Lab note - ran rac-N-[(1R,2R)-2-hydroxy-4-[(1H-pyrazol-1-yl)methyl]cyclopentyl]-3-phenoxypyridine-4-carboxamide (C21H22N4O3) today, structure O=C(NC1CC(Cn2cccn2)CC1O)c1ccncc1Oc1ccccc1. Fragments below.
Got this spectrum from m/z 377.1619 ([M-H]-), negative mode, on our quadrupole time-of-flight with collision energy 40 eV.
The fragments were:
67.0297, 3 = C3H3N2- | 94.0298, 100 = C5H4NO- | 119.0251, 3 = C6H3N2O- | 138.0201, 100 | 170.0611, 4 = C11H8NO- | 213.0677, 7 = C12H9N2O2-
Ion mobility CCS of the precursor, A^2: 191.8
